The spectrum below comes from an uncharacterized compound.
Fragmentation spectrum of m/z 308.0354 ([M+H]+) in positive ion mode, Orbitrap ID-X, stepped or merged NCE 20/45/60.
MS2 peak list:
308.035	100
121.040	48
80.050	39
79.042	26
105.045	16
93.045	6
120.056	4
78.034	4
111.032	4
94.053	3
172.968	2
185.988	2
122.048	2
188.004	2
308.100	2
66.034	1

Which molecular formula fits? C14H11Cl2N3O. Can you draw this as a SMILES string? CC(=NNC(=O)c1ccncc1)c1ccc(Cl)c(Cl)c1.
